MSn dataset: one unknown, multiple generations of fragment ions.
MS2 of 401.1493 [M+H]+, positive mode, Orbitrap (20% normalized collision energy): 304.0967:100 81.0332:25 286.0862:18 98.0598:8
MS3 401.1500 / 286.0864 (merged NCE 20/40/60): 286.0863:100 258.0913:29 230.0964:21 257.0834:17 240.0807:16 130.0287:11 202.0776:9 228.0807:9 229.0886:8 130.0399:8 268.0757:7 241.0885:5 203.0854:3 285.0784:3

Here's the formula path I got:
C24H21N2O4+, minus C5H9NO2 gives C19H12NO2+
From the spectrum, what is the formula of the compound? C24H20N2O4
Proposed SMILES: c1ccc2cc(OCC(=O)Nc3ccccc3C(=O)NCc3ccco3)ccc2c1
Proper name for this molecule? N-(2-furylmethyl)-2-{[(2-naphthyloxy)acetyl]amino}benzamide
